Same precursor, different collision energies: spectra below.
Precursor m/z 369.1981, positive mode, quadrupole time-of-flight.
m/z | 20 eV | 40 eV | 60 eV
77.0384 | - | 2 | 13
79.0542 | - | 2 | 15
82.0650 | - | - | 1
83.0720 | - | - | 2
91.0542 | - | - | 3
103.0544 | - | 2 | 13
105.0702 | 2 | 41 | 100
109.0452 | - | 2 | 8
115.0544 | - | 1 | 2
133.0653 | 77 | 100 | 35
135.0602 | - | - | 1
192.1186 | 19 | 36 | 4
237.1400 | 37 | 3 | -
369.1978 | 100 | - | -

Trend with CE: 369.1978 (C22H26FN2O2+) dominant early, 105.0702 (C8H9+) dominant late.
ADDUCT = [M+H]+
FRAGMENTS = 237.1400 C13H18FN2O+; 192.1186 C12H15FN+; 133.0653 C9H9O+; 105.0702 C8H9+; 103.0544 C8H7+; 79.0542 C6H7+; 77.0384 C6H5+
FORMULA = C22H25FN2O2
SMILES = O=C(CN1CCCC1Cc1cccc(F)c1)NC1CCOc2ccccc21
